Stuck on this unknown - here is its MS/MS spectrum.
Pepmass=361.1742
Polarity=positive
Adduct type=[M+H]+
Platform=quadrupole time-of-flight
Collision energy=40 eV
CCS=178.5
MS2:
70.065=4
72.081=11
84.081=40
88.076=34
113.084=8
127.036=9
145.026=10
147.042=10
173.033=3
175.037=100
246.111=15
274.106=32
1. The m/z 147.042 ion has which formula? C7H6F3+
2. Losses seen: C4H9NO (morpholine) to 274.106
3. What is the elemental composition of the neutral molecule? C17H23F3N2O3
4. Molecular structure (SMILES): c1c(OCC(=O)NCC(C)(C)N2CCOCC2)cccc1C(F)(F)F
